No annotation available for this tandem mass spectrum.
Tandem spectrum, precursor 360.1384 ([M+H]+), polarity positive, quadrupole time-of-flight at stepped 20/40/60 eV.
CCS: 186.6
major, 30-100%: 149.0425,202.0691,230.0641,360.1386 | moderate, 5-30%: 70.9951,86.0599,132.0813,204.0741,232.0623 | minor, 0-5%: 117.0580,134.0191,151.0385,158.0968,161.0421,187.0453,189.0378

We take [M+H]+, so the intact neutral weighs 360.1384 - 1.0073 = 359.1311 Da.
Within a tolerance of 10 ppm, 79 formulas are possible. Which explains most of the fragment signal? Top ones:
C10H23ClFN7O2S +1.3 ppm, 73%
C9H23FN7O3PS +1.8 ppm, 79%
C18H21N3O3S +2.1 ppm, 95%
C10H25N5O5S2 +3.9 ppm, 67%
C18H21N3O3S (+2.1 ppm, RDBE 10) gives the best fit to the product ions.
Fragment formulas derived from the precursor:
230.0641 C13H12NOS+, loss of C5H10N2O2
202.0691 C12H12NS+, loss of C6H10N2O3
187.0453 C11H9NS+, loss of C7H13N2O3
86.0599 C4H8NO+, loss of C14H14N2O2S
Fragment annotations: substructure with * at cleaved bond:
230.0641 *C(=O)c1sc(-c2ccc(C)cc2C)nc1C
202.0691 *c1sc(-c2ccc(C)cc2C)nc1C
86.0599 *C1CN(*)CCO1
Match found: C18H21N3O3S / Cc1ccc(-c2nc(C)c(C(=O)N3CCOC(C(N)=O)C3)s2)c(C)c1
